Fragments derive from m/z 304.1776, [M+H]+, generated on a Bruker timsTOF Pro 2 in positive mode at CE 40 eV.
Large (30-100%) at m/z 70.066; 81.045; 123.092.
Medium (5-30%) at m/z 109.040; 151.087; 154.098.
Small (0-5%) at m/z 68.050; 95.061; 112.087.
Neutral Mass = 303.1695
Precursor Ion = C15H22N5O2+
Fragments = 123.092 C7H11N2+, 81.045 C4H5N2+, 70.066 C4H8N+
Diagnostic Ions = 70.066 = pyrrolinium (proline/pyrrolidine immonium)
Formula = C15H21N5O2
Rdbe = 8
Groups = amide; pyrrolidine; pyrazole
Smiles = Cc1nc(C2CCCN2C(=O)Cc2ccn(C(C)C)n2)no1
